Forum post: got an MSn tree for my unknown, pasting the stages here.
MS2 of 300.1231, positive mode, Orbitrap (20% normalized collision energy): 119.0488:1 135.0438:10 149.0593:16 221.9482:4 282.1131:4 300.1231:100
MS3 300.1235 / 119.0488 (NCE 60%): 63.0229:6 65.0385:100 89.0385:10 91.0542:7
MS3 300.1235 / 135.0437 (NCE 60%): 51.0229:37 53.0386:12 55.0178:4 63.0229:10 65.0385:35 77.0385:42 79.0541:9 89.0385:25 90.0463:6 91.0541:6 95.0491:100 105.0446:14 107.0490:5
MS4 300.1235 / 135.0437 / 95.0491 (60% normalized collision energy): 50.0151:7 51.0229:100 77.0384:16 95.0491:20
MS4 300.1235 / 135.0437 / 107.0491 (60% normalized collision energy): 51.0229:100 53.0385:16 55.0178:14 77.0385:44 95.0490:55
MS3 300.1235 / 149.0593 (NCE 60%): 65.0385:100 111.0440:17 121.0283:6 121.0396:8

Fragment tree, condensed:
C17H18NO4+, minus C9H11NO3 gives C8H7O+
C17H18NO4+, minus C9H11NO2 gives C8H7O2+, minus C2O gives C6H7O+
C17H18NO4+, minus C9H11NO2 gives C8H7O2+, minus CO gives C7H7O+
C17H18NO4+, minus C8H9NO2 gives C9H9O2+
Which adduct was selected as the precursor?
[M+H]+
From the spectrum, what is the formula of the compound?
C17H17NO4
Which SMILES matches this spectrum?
CCOc1ccc(C(=O)NCc2cccc(C(=O)O)c2)cc1
